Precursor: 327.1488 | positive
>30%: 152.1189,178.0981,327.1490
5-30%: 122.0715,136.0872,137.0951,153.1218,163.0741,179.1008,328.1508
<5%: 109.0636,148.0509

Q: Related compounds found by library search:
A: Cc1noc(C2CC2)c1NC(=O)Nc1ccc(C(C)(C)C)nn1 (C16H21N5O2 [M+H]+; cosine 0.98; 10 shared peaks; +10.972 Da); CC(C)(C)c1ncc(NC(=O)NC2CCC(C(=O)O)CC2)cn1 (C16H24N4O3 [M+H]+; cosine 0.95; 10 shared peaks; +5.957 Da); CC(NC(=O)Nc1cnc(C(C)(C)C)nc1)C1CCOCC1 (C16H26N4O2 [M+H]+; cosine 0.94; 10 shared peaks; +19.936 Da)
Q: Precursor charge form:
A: [M+H]+
Q: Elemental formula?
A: C14H22N4O3S
Q: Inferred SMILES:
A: N(C(=O)Nc1ccc(C(C)(C)C)nn1)C1(C)CCS(=O)(=O)C1
Q: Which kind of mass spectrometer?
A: Bruker timsTOF Pro 2
Q: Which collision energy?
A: 20/40/60 eV combined
Q: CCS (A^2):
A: 178.8
